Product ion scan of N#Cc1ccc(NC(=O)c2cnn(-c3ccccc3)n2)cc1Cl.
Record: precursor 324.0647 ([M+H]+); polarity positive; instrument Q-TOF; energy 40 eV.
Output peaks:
MZ: 77.0392,89.0392,90.0366,116.0500,117.0452,145.0401,172.0511,306.0551
Abund: 27,109,31,166,233,24,1000,40
Collision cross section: 182.8
